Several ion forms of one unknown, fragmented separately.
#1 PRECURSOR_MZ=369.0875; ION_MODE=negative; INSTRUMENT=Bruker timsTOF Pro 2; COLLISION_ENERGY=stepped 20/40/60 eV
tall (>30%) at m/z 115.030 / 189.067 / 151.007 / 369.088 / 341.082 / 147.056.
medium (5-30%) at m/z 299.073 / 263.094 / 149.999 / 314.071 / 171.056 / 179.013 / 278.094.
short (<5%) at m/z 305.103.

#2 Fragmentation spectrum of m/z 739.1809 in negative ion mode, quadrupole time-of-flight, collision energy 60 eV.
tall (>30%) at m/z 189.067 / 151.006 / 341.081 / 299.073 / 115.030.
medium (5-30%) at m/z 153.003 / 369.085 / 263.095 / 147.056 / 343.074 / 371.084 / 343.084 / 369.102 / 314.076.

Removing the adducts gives 370.0948 from 369.0875 as [M-H]-; 370.0941 from 739.1809 as [2M-H]-.
What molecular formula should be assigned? C17H15ClN6O2. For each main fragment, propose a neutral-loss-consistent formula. from the [M-H]- precursor, 263.094 C15H11N4O-; 189.067 C10H9N2O2-; 179.013 C7H4ClN4-; 171.056 C10H7N2O-; 147.056 C8H7N2O-. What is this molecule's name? 2-chloro-N-(3-acetamido-4-methylphenyl)-4-(1H-1,2,3,4-tetrazol-1-yl)benzamide. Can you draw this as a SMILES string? CC(=O)Nc1cc(NC(=O)c2ccc(-n3cnnn3)cc2Cl)ccc1C.
